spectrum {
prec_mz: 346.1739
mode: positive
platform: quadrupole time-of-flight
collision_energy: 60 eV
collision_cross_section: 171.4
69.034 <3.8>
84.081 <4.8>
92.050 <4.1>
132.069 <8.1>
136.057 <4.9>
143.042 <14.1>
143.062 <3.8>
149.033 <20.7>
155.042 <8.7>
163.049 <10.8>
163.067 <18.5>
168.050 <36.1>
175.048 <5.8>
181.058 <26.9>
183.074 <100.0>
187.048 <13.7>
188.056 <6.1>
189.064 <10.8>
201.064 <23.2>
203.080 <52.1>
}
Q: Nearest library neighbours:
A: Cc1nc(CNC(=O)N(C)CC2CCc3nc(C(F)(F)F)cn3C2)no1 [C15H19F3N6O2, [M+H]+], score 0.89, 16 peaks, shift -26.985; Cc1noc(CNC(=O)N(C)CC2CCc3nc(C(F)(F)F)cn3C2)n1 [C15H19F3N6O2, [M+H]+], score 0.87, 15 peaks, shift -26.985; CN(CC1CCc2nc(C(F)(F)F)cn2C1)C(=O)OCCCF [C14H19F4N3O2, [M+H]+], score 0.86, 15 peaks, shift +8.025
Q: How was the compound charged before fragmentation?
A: [M+H]+
Q: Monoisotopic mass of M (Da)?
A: 345.1664
Q: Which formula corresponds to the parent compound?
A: C16H22F3N3O2
Q: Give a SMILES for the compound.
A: CC1OCCC1C(=O)N(C)CC1CCc2nc(C(F)(F)F)cn2C1
